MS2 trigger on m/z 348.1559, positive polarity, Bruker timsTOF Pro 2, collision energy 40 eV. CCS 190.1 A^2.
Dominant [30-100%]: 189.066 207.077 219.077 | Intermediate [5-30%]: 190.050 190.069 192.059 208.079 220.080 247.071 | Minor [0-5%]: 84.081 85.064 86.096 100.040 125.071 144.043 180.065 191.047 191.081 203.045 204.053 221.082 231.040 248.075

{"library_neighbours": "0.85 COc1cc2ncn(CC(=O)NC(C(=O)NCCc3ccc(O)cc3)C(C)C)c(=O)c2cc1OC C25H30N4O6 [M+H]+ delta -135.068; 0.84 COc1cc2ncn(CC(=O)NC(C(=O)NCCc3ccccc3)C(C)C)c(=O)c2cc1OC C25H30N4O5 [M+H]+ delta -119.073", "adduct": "[M+H]+", "neutral_mass": "347.1481", "formula": "C17H21N3O5", "fragments": "247.071 C12H11N2O4+; 219.077 C11H11N2O3+; 207.077 C10H11N2O3+; 190.050 C10H8NO3+; 189.066 C10H9N2O2+", "smiles": "COc1cc2ncn(CC(=O)NCC3CCCO3)c(=O)c2cc1OC"}
